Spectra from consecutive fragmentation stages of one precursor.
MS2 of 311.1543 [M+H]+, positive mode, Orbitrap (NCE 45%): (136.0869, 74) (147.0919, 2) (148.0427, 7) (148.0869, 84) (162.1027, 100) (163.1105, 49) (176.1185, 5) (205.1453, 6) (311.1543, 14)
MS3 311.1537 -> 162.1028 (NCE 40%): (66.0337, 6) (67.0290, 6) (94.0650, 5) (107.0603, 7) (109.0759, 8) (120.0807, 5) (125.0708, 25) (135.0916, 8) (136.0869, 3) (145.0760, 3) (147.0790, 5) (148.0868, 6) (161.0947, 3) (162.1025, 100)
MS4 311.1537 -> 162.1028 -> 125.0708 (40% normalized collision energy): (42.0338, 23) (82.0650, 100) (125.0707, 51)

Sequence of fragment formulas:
C14H23N4O2S+ -(C5H11NO2S)-> C9H12N3+
Formula	C14H22N4O2S
Smiles	Cc1cc(C)nc(N2CC(CN(C)S(=O)(=O)C3CC3)C2)n1
